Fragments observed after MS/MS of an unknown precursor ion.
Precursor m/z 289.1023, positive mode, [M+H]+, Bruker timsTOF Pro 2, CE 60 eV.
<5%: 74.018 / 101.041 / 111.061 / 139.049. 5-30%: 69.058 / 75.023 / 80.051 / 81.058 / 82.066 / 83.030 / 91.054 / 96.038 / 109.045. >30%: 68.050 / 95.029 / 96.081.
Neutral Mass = 288.0944
Precursor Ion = C12H18FN2O3S+
Fragments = 96.081 C6H10N+; 95.029 C6H4F+; 68.050 C4H6N+
Diagnostic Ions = 109.045 = fluorobenzyl
Formula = C12H17FN2O3S
Smiles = N1(CCOc2ccc(F)cc2)CCC(S(N)(=O)=O)C1
